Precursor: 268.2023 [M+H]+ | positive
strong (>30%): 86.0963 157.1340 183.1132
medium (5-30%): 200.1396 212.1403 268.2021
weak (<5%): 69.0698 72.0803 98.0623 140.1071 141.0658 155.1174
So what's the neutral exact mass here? 267.1947. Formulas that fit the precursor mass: C7H25N9S (-1.3 ppm), C14H25N3O2 (+1.3 ppm), C9H26ClN7 (+4.5 ppm), C7H22FN9O (+7.1 ppm); 5 CHNOPSFCl formulas within 10 ppm. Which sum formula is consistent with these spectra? C14H25N3O2. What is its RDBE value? 4. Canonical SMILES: CCCN1CC(CNC(=O)NC2CC2(C)C)CC1=O. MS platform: Bruker timsTOF Pro 2. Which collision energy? 20 eV. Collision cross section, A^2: 166.0.
